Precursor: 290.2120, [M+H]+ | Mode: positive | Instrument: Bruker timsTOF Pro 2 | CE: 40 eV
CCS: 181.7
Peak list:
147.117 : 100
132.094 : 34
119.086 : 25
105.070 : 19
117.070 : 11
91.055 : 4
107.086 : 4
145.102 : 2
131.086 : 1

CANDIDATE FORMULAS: C18H27NO2 (+1.9 ppm), C15H28FNO3 (-2.1 ppm), C11H24FN7O (+7.2 ppm), C15H31NO2S (-9.8 ppm); 6 CHNOPSFCl formulas within 10 ppm
FORMULA: C18H27NO2
FRAGMENTS: 147.117 C11H15+; 132.094 C10H12+; 119.086 C9H11+; 117.070 C9H9+; 91.055 C7H7+
RDBE: 6
SMILES: COC1(CC(=O)NCc2ccc(C(C)(C)C)cc2)CCC1
